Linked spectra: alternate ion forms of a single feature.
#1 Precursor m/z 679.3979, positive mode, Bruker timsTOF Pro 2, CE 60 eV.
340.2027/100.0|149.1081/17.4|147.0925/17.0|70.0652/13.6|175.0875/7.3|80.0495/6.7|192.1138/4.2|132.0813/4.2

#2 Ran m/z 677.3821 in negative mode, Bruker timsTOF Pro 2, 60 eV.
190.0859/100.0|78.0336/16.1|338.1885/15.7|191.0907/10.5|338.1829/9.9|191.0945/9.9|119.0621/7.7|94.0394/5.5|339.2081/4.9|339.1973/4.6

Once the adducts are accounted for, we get 339.1953 from 679.3979 as [2M+H]+, 339.1947 from 677.3821 as [2M-H]-.
Q: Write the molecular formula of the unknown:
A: C20H25N3O2
Q: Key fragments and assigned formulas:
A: from the [2M+H]+ precursor, 340.2027 C20H26N3O2+; 175.0875 C10H11N2O+; 149.1081 C9H13N2+; 147.0925 C9H11N2+; 70.0652 C4H8N+
Q: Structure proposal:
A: CC(CCc1ccc(O)cc1)NC(=O)N1CCCC1c1ccncc1
